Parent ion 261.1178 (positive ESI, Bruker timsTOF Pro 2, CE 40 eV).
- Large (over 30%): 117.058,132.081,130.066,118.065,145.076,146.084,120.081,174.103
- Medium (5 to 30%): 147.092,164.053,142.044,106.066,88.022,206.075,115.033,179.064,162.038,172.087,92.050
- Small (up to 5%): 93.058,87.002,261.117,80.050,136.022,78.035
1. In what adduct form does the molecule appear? [M+H]+
2. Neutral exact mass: 260.1096
3. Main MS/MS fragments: 147.092 C9H11N2+, 146.084 C9H10N2+, 145.076 C9H9N2+, 132.081 C9H10N+, 130.066 C9H8N+, 120.081 C8H10N+, 118.065 C8H8N+, 117.058 C8H7N+
4. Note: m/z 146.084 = C9H10N2+
5. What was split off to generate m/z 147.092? C4H6N2S
6. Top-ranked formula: C13H16N4S
7. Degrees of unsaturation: 8
8. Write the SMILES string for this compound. n1sc(N2CCC(c3ccccn3)C2)nc1CC
